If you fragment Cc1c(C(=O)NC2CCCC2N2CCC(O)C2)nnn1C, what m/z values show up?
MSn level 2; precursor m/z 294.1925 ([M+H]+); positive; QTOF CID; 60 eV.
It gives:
|m/z|RA|
|:-:|:-:|
|68.0508|14|
|80.0514|9|
|83.0612|21|
|84.0817|13|
|94.0656|7|
|96.0452|100|
|96.0819|14|
|108.0817|17|
|109.0768|16|
|110.0838|14|
|113.0834|9|
|123.0686|11|
|124.0516|43|
|126.0920|15|
|136.1134|13|
|154.1229|12|
CCS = 171.3
